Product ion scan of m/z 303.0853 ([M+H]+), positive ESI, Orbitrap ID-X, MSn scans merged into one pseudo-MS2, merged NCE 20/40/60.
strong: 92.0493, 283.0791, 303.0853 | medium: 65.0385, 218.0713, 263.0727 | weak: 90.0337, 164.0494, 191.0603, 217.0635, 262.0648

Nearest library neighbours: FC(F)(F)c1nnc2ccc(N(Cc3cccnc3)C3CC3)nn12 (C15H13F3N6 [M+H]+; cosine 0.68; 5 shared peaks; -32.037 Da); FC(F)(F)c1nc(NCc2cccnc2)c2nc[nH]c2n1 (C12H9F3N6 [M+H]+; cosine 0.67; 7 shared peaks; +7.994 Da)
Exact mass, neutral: 302.0779
Identify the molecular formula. C15H9F3N4
Suggested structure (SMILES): FC(F)(F)c1nc2ccc(-c3nc4ccccc4[nH]3)cc2[nH]1
